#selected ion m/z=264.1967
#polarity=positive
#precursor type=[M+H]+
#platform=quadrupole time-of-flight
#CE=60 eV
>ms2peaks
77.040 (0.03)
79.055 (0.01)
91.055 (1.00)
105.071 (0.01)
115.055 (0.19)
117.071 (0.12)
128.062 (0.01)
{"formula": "C16H25NO2", "groups": "alcohol; secondary amine; benzene ring", "smiles": "CC(C)OC1CC(NCC(O)Cc2ccccc2)C1"}
